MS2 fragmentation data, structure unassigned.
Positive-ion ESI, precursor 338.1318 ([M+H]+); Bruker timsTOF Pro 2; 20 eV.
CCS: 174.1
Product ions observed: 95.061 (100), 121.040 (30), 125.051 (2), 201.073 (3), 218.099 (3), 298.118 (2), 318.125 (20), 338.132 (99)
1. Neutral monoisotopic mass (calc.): 337.1238
2. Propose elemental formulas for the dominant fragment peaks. 318.125 C16H17FN3O3+, 218.099 C10H14F2NO2+, 121.040 C6H5N2O+, 95.061 C5H7N2+
3. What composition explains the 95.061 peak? C5H7N2+
4. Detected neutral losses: FH (hydrogen fluoride) to 318.125
5. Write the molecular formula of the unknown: C16H17F2N3O3
6. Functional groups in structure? methoxy; urea; benzene ring; pyridine
7. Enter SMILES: COc1ccc(CCNC(=O)Nc2ccncc2)cc1OC(F)F
